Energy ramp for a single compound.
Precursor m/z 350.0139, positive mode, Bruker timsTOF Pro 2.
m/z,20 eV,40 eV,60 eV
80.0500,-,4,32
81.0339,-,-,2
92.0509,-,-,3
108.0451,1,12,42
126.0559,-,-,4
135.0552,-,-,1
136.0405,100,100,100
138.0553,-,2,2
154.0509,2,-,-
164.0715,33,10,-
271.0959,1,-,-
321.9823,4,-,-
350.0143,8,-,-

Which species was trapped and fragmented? [M+H]+. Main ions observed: 108.0451 C6H6NO+, 80.0500 C5H6N+. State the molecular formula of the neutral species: C14H12BrN3O3. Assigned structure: CCOc1nc(C)ccc1-c1nc(-c2ccc(Br)o2)no1.
